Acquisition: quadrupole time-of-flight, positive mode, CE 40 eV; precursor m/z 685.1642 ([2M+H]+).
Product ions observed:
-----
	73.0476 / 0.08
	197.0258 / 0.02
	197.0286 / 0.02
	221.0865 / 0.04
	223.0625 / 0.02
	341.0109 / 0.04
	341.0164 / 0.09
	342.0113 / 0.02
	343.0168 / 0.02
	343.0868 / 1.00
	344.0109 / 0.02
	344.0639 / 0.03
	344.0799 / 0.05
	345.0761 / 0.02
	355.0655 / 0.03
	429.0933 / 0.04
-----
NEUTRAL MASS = 342.0787
FORMULA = C16H14N4O3S
RDBE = 12
GROUPS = thioether, pyridine
SMILES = C=CCn1c(SCc2cc(=O)c(O)co2)nnc1-c1ccncc1
